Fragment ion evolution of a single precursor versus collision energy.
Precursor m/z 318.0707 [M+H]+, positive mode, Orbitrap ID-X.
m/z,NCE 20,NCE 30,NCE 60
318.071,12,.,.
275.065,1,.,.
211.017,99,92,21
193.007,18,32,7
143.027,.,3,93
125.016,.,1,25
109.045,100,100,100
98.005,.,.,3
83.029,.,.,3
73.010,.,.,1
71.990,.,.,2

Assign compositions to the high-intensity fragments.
193.007 C8H5N2O2S+, 125.016 C5H5N2S+, 109.045 C7H6F+
Formula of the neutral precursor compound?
C15H12FN3O2S
SMILES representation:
Cc1cn2c(=O)c(C(=O)NCc3ccc(F)cc3)cnc2s1
